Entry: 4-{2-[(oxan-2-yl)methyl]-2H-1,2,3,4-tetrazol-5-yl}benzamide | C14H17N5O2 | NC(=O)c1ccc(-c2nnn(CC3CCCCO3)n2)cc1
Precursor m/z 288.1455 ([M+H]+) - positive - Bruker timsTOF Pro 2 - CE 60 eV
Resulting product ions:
strong (>30%): 77.0390 [C6H5+] 79.0547 [C6H7+] 81.0703 [C6H9+] 147.0567
medium (5-30%): 65.0396 [C5H5+] 75.0250 85.0654 [C5H9O+] 88.0304 [C7H4+] 89.0386 [C7H5+] 90.0335 [C6H4N+] 90.0422 91.0548 92.0481 [C6H6N+] 103.0422 [C7H5N+] 104.0482 [C7H6N+] 116.0483 119.0591 130.0295 145.0375 147.0523
